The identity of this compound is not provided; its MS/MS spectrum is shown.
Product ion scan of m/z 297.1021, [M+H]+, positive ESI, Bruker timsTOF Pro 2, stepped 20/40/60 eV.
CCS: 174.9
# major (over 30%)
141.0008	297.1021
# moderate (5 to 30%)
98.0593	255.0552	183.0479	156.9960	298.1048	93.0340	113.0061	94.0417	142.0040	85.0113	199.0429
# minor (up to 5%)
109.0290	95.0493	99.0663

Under [M+H]+, neutral M equals 297.1021 - 1.0073 = 296.0948 Da.
10 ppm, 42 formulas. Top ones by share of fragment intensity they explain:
C10H10F2N8O +0.9 ppm, 85%
C12H16N4O3S +1.7 ppm, 95%
C10H21N2O4PS -3.9 ppm, 95%
C7H17ClN8OS +4.6 ppm, 95%
Fragment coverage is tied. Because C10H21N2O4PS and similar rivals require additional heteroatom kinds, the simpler C12H16N4O3S is chosen (+1.7 ppm; RDBE 7).
Interpreting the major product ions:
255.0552 C9H11N4O3S+, loss of propene (C3H6)
199.0429 C9H11O3S+, loss of C3H6N4
183.0479 C9H11O2S+, loss of C3H6N4O
156.9960 C6H5O3S+, loss of C6H12N4
141.0008 C6H5O2S+, loss of C6H12N4O
113.0061 C5H5OS+, loss of C7H12N4O2
95.0493 C6H7O+, loss of C6H10N4O2S
93.0340 C6H5O+, loss of C6H12N4O2S
Putative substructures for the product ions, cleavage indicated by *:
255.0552 *Oc1ccc(S(=O)(=O)Nc2[nH]nnc2C)cc1
199.0429 *S(=O)(=O)c1ccc(OC(C)C)cc1
156.9960 *Oc1ccc(S(*)(=O)=O)cc1
141.0008 *c1ccc(S(*)(=O)=O)cc1
Verdict: Cc1nn[nH]c1NS(=O)(=O)c1ccc(OC(C)C)cc1 (formula C12H16N4O3S).
